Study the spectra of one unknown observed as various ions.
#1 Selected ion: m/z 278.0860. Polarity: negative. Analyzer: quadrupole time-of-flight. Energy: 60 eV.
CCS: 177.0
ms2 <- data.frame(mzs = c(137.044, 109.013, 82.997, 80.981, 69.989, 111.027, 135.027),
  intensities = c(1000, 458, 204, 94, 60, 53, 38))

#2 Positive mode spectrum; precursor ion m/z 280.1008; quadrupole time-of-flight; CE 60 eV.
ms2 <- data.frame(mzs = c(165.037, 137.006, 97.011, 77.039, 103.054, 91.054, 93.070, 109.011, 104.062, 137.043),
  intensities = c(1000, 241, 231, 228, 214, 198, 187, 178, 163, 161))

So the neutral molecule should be 279.0933 from 278.0860 as [M-H]-, 279.0935 from 280.1008 as [M+H]+.
Formula	C14H17NO3S
Fragments	from the [M+H]+ precursor, 165.037 C9H9OS+, 137.043 C8H9S+, 137.006 C7H5OS+, 109.011 C6H5S+, 97.011 C5H5S+
Smiles	O=C(O)C1CCN(C(=O)c2cc3c(s2)CCCC3)C1
Name	1-(4,5,6,7-tetrahydro-1-benzothiophene-2-carbonyl)pyrrolidine-3-carboxylic acid
